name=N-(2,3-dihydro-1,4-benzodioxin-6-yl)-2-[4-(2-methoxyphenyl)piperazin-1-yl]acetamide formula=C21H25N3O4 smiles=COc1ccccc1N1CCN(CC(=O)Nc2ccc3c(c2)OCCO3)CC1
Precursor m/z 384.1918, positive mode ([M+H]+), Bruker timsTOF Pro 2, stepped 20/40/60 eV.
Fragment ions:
mz <- c(70.0654, 120.0445, 121.0647, 134.0603, 150.0919, 162.0914, 175.0873, 177.1025, 189.1028, 190.1106, 205.1340, 384.1928)
intensity <- c(13, 6, 3, 10, 5, 16, 7, 5, 3, 59, 57, 100)
ion <- c("C4H8N+", "C7H6NO+", "C8H9O+", "C8H8NO+", "C9H12NO+", "C10H12NO+", "C10H11N2O+", "C10H13N2O+", "C11H13N2O+", "C11H14N2O+", "C12H17N2O+", "C21H26N3O4+")
CCS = 199.0
